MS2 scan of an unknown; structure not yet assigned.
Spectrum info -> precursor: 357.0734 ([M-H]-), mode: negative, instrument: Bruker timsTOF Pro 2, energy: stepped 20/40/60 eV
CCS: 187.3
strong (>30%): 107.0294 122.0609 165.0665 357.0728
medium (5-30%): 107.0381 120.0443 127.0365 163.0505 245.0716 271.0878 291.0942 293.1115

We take [M-H]-, so the intact neutral weighs 357.0734 + 1.0073 = 358.0807 Da.
My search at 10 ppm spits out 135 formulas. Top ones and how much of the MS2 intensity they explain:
C10H14N8O5S -0.3 ppm, 100%
C12H17F3N2O5S -1.0 ppm, 100%
C15H16F2N2O4S +2.2 ppm, 100%
Candidates C15H16F2N2O4S and C10H14N8O5S explain the spectrum equally; C15H16F2N2O4S is correct (+2.2 ppm, RDBE 8).
Consistent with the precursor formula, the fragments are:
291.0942 C15H13F2N2O2-, loss of H2O2S
271.0878 C15H12FN2O2-, loss of FH3O2S
245.0716 C13H10FN2O2-, loss of C2H5FO2S
165.0665 C8H9N2O2-, loss of C7H6F2O2S
127.0365 C7H5F2-, loss of C8H10N2O4S
122.0609 C7H8NO-, loss of C8H7F2NO3S
120.0443 C7H6NO-, loss of C8H9F2NO3S
107.0381 C6H5NO-, loss of C9H10F2NO3S
107.0294 C7H4F-, loss of C8H11FN2O4S
Substructure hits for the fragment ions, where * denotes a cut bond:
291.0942 *CCC(C(N)=O)C1(*)CN(C(=O)c2c(F)cc(C)cc2F)C1
127.0365 *c1c(F)cc(C)cc1F
ID: Cc1cc(F)c(C(=O)N2CC3(C2)C(C(N)=O)CCS3(=O)=O)c(F)c1  FORMULA: C15H16F2N2O4S
Stereochemistry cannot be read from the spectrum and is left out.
